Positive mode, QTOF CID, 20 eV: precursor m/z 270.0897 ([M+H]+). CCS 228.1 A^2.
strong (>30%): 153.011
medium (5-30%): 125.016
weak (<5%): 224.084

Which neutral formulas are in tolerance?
C13H16ClNO3 (+2.1 ppm), C10H17ClFNO4 (-2.2 ppm), C6H10F3N7O2 (-8.9 ppm); 25 CHNOPSFCl formulas within 10 ppm
Write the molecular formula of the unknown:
C13H16ClNO3
Proposed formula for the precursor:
C13H17ClNO3+
Identify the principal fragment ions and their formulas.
153.011 C8H6ClO+, 125.016 C7H6Cl+
Substructure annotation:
carboxylic acid; amide; benzene ring; aryl chloride
2D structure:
Cc1c(Cl)cccc1C(=O)NC(C(=O)O)C(C)C
